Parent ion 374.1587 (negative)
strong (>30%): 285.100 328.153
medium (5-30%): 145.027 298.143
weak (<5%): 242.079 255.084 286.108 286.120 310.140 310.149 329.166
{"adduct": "[M+HCOO]-", "candidate_formulas": "C17H22F3NO2 (+0.7 ppm), C11H27N3O6S (-4.7 ppm), C17H25F2NOS (-6.1 ppm), C11H25ClFN5O3 (-7.6 ppm); 39 CHNOPSFCl formulas within 10 ppm", "formula": "C17H22F3NO2", "smiles": "CCCC(NC(=O)C1CCOCC1)c1cccc(C(F)(F)F)c1", "instrument": "Bruker timsTOF Pro 2", "collision_energy": "40 eV", "ccs": "188.9"}
